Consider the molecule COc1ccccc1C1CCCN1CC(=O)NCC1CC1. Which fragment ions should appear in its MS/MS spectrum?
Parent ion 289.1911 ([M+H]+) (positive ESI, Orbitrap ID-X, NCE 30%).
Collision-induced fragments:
[
91.0541 / 4 "C7H7+"
119.0491 / 5 "C8H7O+"
121.0647 / 21 "C8H9O+"
128.1069 / 3
161.0960 / 100 "C11H13O+"
181.1337 / 8 "C10H17N2O+"
190.1227 / 71 "C12H16NO+"
289.1915 / 23 "C17H25N2O2+"
]
